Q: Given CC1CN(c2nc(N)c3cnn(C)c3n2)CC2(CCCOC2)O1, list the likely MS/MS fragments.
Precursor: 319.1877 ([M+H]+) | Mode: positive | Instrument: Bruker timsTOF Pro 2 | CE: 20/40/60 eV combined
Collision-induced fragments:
S (30-100%): 164.0809 205.1201 235.1307 319.1888 | M (5-30%): 97.0654 148.0623 163.0737 177.0889 217.1199 | W (0-5%): 79.0550 121.0512 122.0589 123.0667 188.0937 189.0895 223.1310
Ion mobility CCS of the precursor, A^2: 174.2
